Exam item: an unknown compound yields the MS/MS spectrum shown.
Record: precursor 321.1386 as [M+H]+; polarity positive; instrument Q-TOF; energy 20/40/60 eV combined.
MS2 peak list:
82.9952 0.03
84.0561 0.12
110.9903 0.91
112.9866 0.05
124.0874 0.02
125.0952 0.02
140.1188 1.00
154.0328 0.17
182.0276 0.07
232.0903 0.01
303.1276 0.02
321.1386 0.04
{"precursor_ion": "C15H21N4O2S+", "formula": "C15H20N4O2S", "groups": "amide, thiophene, pyrazole", "smiles": "CC(NC(=O)c1cccs1)C(=O)Nc1cc(C(C)(C)C)n[nH]1"}
